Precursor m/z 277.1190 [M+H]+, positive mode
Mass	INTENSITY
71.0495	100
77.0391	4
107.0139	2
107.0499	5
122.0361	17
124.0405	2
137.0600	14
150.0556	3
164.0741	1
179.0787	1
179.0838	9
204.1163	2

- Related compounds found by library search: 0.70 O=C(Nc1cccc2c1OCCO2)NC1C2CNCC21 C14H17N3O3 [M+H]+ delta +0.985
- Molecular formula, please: C14H16N2O4
- Peak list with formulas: 137.0600 C8H9O2+; 122.0361 C7H6O2+; 107.0499 C7H7O+; 77.0391 C6H5+; 71.0495 C4H7O+
- Candidate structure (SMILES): COc1cc(OC)cc(-c2noc(C3CCCO3)n2)c1
- Instrument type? Bruker timsTOF Pro 2
- Energy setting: 40 eV
- Collision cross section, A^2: 164.9
